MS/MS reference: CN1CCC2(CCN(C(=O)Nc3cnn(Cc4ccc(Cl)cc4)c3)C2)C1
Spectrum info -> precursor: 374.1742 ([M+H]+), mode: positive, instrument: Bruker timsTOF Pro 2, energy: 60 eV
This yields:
79.0545 | 8; 81.0702 | 8; 89.0388 | 12; 94.0652 | 7; 96.0813 | 23; 98.0964 | 8; 108.0807 | 7; 110.0967 | 10; 124.0757 | 7; 124.1123 | 11; 125.0155 | 100; 141.1390 | 7; 167.1182 | 8
Ion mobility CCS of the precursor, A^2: 186.9
